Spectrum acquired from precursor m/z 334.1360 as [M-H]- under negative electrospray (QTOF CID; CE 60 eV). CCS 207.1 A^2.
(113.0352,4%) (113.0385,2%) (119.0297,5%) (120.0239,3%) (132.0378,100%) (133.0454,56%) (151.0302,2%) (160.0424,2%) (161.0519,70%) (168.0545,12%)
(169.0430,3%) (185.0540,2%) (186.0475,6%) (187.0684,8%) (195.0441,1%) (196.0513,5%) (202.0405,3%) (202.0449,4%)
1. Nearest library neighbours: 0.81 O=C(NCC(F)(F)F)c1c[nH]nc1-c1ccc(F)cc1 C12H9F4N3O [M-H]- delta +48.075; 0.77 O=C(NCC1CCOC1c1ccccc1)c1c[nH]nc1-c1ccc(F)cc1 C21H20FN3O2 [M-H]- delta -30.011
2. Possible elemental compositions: C20H18FN3O (-0.3 ppm), C12H20ClF2N7 (-1.2 ppm), C11H21N5O7 (-2.5 ppm), C12H25N5O2S2 (-5.0 ppm), C12H19F2N5O4 (+8.3 ppm); 45 CHNOPSFCl formulas within 10 ppm
3. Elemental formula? C20H18FN3O
4. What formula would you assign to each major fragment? 186.0475 C10H5FN3-; 168.0545 C10H6N3-; 161.0519 C9H6FN2-
5. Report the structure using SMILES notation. O=C(NC1CC1Cc1ccccc1)c1c[nH]nc1-c1ccc(F)cc1
